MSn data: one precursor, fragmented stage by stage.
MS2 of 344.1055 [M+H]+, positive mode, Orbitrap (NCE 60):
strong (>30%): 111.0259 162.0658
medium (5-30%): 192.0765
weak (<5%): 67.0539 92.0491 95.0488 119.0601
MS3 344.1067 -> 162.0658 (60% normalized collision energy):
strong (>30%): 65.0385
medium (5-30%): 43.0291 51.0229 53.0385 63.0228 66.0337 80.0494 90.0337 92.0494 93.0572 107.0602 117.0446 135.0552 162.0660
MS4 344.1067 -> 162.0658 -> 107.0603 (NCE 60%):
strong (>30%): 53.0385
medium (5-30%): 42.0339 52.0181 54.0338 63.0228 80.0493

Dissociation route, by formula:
C17H18N3O3S+ -(C9H10O2S)-> C8H8N3O+ -(C2HNO)-> C6H7N2+
Q: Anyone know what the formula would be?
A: C17H17N3O3S
Q: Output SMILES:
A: Cc1ccc(CCc2nc(-c3cc4c([nH]c3=O)CCOC4)no2)s1
